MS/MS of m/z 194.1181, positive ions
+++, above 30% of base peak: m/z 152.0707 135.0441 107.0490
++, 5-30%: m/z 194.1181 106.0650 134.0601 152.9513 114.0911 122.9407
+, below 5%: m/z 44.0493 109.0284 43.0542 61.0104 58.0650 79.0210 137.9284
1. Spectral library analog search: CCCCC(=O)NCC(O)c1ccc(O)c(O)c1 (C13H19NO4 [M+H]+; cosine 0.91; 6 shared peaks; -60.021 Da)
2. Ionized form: [M+H-H2O]+
3. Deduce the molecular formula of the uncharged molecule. C11H17NO3
4. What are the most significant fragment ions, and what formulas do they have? 152.0707 C8H10NO2+; 135.0441 C8H7O2+; 107.0490 C7H7O+
5. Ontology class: Benzenediols
6. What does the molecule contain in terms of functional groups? phenol, alcohol, secondary amine, benzene ring
7. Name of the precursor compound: Isoproterenol
8. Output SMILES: CC(C)NCC(O)c1ccc(O)c(O)c1
9. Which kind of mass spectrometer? Orbitrap ID-X
10. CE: NCE 30
